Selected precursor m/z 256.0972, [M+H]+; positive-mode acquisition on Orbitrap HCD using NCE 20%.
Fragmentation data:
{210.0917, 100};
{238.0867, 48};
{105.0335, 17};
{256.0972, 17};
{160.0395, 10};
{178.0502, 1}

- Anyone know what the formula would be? C15H13NO3
- Fragment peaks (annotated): 238.0867 C15H12NO2+; 210.0917 C14H12NO+; 160.0395 C9H6NO2+; 105.0335 C7H5O+
- Write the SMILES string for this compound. Nc1c(CC(=O)O)cccc1C(=O)c1ccccc1
- Name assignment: Amfenac
